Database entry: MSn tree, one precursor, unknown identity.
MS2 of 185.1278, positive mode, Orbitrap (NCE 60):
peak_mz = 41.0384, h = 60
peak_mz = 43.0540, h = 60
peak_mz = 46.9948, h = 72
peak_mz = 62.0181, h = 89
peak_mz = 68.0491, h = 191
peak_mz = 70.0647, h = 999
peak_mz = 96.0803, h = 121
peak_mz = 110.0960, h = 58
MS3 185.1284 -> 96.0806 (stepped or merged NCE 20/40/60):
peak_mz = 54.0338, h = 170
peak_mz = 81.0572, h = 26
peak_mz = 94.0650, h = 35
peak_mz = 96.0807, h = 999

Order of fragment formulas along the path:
C9H17N2O2+ -(C3H7NO2)-> C6H10N+
{"adduct": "[M+H]+", "formula": "C9H16N2O2", "smiles": "O=C(O)C1CCCN1C1CCNC1", "name": "1-(pyrrolidin-3-yl)pyrrolidine-2-carboxylic acid"}
